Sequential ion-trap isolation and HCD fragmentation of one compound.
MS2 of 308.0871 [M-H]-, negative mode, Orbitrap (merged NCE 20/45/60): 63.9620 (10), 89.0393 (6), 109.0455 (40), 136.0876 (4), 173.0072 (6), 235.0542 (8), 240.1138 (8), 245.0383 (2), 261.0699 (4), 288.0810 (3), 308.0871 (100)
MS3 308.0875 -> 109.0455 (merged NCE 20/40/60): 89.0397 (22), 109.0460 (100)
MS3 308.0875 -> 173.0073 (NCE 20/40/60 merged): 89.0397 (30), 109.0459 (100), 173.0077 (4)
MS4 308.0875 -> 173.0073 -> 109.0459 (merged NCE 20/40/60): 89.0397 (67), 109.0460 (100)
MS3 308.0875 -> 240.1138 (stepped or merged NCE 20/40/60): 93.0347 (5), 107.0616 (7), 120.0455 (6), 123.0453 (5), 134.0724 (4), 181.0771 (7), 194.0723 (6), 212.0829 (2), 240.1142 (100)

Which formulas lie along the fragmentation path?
C14H15FN3O2S- -(C7H9N3O2S)-> C7H6F-
C14H15FN3O2S- -(C7H9N3)-> C7H6FO2S- -(O2S)-> C7H6F-
Q: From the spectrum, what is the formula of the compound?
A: C14H16FN3O2S
Q: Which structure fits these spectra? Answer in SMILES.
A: Cc1ccc(S(=O)(=O)Nc2c3c(nn2C)CCC3)c(F)c1
